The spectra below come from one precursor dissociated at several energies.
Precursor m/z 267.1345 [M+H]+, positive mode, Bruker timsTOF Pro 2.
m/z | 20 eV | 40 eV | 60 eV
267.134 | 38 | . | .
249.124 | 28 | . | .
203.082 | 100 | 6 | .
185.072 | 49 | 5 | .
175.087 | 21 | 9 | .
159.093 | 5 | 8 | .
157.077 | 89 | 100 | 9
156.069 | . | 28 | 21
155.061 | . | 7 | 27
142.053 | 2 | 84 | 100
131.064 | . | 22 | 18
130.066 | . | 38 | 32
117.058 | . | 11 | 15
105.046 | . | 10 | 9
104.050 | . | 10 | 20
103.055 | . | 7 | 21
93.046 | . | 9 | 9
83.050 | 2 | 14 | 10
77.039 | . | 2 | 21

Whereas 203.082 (C11H11N2O2+) is the most intense fragment under gentle conditions, 142.053 (C9H6N2+) prevails under harsh ones.
{"fragments": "249.124 C13H17N2O3+; 203.082 C11H11N2O2+; 185.072 C11H9N2O+; 175.087 C10H11N2O+; 157.077 C10H9N2+; 156.069 C10H8N2+; 155.061 C10H7N2+; 142.053 C9H6N2+", "formula": "C13H18N2O4", "smiles": "CCOC1CC(O)(CNc2cccc(C(=O)O)n2)C1"}
